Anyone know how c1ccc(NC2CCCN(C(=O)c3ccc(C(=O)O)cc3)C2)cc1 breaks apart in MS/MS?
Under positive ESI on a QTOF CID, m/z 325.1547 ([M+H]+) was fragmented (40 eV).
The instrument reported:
strong (>30%): 149.0242
medium (5-30%): 121.0295 232.0980
